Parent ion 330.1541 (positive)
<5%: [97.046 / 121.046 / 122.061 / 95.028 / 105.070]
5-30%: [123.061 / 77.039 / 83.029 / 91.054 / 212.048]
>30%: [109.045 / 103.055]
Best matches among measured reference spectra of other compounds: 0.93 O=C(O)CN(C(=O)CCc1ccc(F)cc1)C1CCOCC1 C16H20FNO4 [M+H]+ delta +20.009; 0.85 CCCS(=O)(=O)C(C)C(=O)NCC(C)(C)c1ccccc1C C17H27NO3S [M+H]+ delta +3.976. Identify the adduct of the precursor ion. [M+H]+. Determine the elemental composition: C16H24FNO3S. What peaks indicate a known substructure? 109.045 = fluorobenzyl, 91.054 = benzyl/tropylium, 77.039 = phenyl. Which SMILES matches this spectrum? CC(C)S(=O)(=O)CC(=O)NC(c1cccc(F)c1)C(C)(C)C. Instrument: Bruker timsTOF Pro 2. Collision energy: 60 eV. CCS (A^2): 181.2.
